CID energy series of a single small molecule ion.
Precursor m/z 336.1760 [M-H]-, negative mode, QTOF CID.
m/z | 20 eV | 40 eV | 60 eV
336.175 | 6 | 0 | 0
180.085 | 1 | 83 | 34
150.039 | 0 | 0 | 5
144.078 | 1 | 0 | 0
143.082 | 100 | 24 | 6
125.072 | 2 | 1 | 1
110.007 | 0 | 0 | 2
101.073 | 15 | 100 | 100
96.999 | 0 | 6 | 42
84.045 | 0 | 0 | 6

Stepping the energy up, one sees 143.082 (C6H11N2O2-) lose its lead to 101.073 (C4H9N2O-).
Fragmentation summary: 180.085 C10H14NS-; 143.082 C6H11N2O2-; 101.073 C4H9N2O-; 96.999 C4H3NS-
Candidate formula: C17H27N3O2S
SMILES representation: CC(=O)NC(C)(C)C(=O)NCCc1nc(C2CCCCC2)cs1
What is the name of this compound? N-[2-(4-cyclohexyl-1,3-thiazol-2-yl)ethyl]-2-acetamido-2-methylpropanamide
